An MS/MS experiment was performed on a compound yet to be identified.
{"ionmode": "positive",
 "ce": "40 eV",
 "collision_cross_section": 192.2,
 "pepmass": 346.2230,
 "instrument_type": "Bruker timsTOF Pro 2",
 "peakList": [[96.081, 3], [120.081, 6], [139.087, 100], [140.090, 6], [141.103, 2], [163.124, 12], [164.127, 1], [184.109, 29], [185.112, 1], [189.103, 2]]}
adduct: [M+H]+
neutral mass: 345.2165
precursor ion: C18H28N5O2+
fragments: 184.109 C8H14N3O2+, 163.124 C10H15N2+, 139.087 C7H11N2O+, 120.081 C8H10N+, 96.081 C6H10N+
formula: C18H27N5O2
rdbe: 8
groups: amide; tertiary amine; aniline nitrogen; urea; benzene ring; piperidine; piperazine
smiles: NC(=O)CN1CCC(NC(=O)N2CCN(c3ccccc3)CC2)CC1
name: N-[1-(carbamoylmethyl)piperidin-4-yl]-4-phenylpiperazine-1-carboxamide
